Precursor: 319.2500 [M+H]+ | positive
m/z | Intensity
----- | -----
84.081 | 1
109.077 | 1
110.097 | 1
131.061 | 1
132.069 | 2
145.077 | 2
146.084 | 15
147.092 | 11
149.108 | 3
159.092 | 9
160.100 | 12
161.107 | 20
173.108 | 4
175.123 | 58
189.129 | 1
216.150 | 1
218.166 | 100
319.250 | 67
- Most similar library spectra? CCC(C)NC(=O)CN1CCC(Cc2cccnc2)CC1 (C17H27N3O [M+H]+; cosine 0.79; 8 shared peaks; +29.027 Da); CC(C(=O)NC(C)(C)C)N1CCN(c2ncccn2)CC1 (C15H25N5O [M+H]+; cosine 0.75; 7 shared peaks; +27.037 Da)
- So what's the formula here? C18H30N4O
- Which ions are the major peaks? 218.166 C13H20N3+, 175.123 C11H15N2+, 173.108 C11H13N2+, 161.107 C10H13N2+, 160.100 C10H12N2+, 159.092 C10H11N2+, 147.092 C9H11N2+, 146.084 C9H10N2+
- Which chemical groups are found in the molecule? amide; tertiary amine; piperidine; pyrimidine
- Output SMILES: Cc1cc(C)nc(C2CCN(C(C)C(=O)NCC(C)C)CC2)n1
- Identify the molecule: 2-[4-(4,6-dimethylpyrimidin-2-yl)piperidin-1-yl]-N-(2-methylpropyl)propanamide
- MS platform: Bruker timsTOF Pro 2
- Collision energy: 20/40/60 eV combined
- CCS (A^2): 183.1
